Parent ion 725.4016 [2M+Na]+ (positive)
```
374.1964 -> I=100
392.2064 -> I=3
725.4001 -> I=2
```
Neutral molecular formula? C20H25N5O. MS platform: Bruker timsTOF Pro 2. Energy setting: 20/40/60 eV combined. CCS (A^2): 278.2.
